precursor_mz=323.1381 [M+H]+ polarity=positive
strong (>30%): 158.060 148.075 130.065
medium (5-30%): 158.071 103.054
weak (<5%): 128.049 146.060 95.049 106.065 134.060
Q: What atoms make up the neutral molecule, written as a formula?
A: C19H18N2O3
Q: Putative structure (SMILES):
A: Cn1ccc2cc(C(=O)NC(Cc3ccccc3)C(=O)O)ccc21
Q: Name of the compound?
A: EiM08-36796
Q: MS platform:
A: Orbitrap ID-X
Q: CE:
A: NCE 60
